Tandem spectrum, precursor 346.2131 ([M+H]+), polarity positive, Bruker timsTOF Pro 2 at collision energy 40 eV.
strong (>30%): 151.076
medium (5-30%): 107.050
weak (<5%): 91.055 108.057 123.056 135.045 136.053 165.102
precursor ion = C19H28N3O3+
fragments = 151.076 C9H11O2+; 107.050 C7H7O+
formula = C19H27N3O3
groups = methoxy, secondary amine, benzene ring, pyrazole
smiles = CCn1nccc1C1OCCC1CNCc1ccc(OC)c(OC)c1
name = [(3,4-dimethoxyphenyl)methyl]({[(2R,3S)-2-(1-ethyl-1H-pyrazol-5-yl)oxolan-3-yl]methyl})amine
